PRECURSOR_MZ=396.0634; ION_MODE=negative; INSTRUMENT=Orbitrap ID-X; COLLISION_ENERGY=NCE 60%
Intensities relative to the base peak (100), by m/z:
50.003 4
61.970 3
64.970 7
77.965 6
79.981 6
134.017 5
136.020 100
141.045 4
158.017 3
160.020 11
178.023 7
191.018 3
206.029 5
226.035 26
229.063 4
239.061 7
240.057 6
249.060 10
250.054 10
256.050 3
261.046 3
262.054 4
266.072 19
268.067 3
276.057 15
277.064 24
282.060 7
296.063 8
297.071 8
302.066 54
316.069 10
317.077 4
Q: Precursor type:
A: [M-H]-
Q: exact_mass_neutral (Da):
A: 397.0708
Q: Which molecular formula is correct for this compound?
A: C17H14F3N3O3S
Q: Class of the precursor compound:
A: Pyrazoles
Q: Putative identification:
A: Deracoxib
Q: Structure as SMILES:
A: n1(-c2ccc(S(N)(=O)=O)cc2)nc(C(F)F)cc1-c1ccc(OC)c(F)c1
